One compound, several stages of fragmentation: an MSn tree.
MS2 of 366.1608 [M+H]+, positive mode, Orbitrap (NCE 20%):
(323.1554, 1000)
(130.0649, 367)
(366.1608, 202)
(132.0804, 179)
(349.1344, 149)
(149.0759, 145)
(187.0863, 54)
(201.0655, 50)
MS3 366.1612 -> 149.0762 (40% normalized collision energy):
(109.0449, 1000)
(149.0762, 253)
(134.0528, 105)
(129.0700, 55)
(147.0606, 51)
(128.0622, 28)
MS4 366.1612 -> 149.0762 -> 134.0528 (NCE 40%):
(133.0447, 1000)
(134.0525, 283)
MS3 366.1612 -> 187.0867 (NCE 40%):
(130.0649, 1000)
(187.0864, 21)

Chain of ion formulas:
C21H21FN3O2+ -(C11H11N3O2)-> C10H10F+ -(CH3)-> C9H7F+
C21H21FN3O2+ -(C10H10FNO)-> C11H11N2O+
{"formula": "C21H20FN3O2", "smiles": "NC(=O)c1cn(CC(=O)N2CCCC2c2ccc(F)cc2)c2ccccc12"}
